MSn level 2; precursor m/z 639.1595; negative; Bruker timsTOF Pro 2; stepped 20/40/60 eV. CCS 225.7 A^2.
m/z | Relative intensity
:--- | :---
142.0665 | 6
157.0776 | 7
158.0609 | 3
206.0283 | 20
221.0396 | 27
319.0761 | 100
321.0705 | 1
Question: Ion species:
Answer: [2M-H]-
Question: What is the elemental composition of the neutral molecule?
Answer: C15H16N2O4S
Question: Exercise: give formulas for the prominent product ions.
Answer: 206.0283 C10H8NO2S-, 142.0665 C10H8N-
Question: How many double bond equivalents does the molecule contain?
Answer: 9
Question: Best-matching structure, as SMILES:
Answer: Cc1ccc2cccc(S(=O)(=O)NC3CC(C(=O)O)C3)c2n1
Question: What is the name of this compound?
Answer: 3-(2-methylquinoline-8-sulfonamido)cyclobutane-1-carboxylic acid
